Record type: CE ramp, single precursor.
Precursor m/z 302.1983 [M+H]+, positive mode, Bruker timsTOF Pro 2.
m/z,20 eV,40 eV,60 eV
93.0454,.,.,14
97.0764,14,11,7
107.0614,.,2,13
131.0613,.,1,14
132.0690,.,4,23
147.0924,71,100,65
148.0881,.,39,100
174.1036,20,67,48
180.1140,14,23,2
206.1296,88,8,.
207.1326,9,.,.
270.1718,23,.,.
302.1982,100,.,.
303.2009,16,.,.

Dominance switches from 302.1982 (C16H24N5O+) to 148.0881 (C8H10N3+) across the collision energy range.
Give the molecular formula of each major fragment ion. 270.1718 C15H20N5+; 206.1296 C11H16N3O+; 180.1140 C9H14N3O+; 174.1036 C10H12N3+; 148.0881 C8H10N3+; 147.0924 C9H11N2+; 132.0690 C8H8N2+; 131.0613 C8H7N2+. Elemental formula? C16H23N5O. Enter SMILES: COC1CC(c2nc(C)c(C)[nH]2)N(c2nc(C)cc(C)n2)C1.
